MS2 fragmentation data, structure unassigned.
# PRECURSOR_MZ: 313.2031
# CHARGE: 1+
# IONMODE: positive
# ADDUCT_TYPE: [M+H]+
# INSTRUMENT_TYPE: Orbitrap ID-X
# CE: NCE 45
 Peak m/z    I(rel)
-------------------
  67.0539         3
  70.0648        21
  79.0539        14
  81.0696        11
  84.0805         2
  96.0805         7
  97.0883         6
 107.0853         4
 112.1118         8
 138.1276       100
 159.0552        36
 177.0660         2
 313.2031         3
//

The [M+H]+ assignment implies a neutral mass of 313.2031 - 1.0073 = 312.1958 Da.
How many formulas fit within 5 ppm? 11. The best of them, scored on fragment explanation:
C15H25FN4O2 -1.1 ppm, 82%
C18H24N4O +2.6 ppm, 99%
C16H29N2O2P -2.7 ppm, 82%
C17H29ClN2O -3.3 ppm, 82%
We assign C18H24N4O, which fits the MS/MS peaks best (+2.6 ppm; RDBE = 9).
Can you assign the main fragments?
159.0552 C9H7N2O+, loss of C9H18N2
138.1276 C9H16N+, loss of C9H9N3O
81.0696 C6H9+, loss of C12H16N4O
79.0539 C6H7+, loss of C12H18N4O
70.0648 C4H8N+, loss of C14H17N3O
Substructures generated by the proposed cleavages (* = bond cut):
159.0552 *C(=O)c1nn(C)c2ccccc12
138.1276 *C1CC2CCCC(C1)N2C
The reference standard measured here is granisetron, C18H24N4O, CN1C2CCCC1CC(NC(=O)c1nn(C)c3ccccc13)C2.
Molecule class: Indazoles
